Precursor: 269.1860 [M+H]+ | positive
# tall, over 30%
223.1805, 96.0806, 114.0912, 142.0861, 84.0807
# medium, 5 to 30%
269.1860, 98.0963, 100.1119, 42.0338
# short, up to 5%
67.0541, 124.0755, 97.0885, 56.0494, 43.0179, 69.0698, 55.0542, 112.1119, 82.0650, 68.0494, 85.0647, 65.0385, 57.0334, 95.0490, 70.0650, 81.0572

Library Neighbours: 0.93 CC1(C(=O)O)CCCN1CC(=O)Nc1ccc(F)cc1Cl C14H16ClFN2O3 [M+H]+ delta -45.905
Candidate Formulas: C14H24N2O3 (+0.1 ppm), C7H24N8OS (-2.4 ppm), C9H25ClN6O (+3.3 ppm), C8H25N6O2P (+4.0 ppm); 6 CHNOPSFCl formulas within 5 ppm
Formula: C14H24N2O3
Fragments: 223.1805 C13H23N2O+, 114.0912 C6H12NO+, 96.0806 C6H10N+
Neutral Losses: CH2O2 (formic acid (or H2O + CO)) to 223.1805
Diagnostic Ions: 84.0807 = tetrahydropyridinium (piperidine type)
Groups: carboxylic acid; amide; tertiary amine; piperidine; pyrrolidine
Smiles: C1CCN(CC(=O)N2CCC(C)CC2)C1(C)C(=O)O
Instrument: Orbitrap ID-X, MSn scans merged into one pseudo-MS2
Collision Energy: NCE 20/30/40/60 merged
